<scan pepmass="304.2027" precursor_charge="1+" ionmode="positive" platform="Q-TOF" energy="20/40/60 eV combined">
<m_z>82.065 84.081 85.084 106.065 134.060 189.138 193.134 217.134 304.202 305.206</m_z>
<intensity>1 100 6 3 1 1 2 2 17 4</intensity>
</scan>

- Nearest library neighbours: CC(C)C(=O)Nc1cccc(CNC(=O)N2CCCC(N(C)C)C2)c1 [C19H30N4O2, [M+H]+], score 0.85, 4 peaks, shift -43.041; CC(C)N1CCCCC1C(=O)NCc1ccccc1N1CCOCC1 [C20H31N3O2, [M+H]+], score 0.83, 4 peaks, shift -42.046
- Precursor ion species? [M+H]+
- Monoisotopic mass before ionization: 303.1947
- Formula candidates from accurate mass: C10H25N9S (+0.2 ppm), C14H26FN3O3 (-1.3 ppm), C17H25N3O2 (+2.5 ppm), C12H26ClN7 (+5.3 ppm), C12H25F4N3O (+6.8 ppm); 10 CHNOPSFCl formulas within 10 ppm
- Which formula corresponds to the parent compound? C17H25N3O2
- Which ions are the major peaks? 106.065 C7H8N+, 84.081 C5H10N+
- Can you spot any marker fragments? 84.081 = tetrahydropyridinium (piperidine type)
- DBE: 7
- SMILES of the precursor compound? CCN(Cc1cccc(NC(=O)C2CCCCN2)c1)C(C)=O
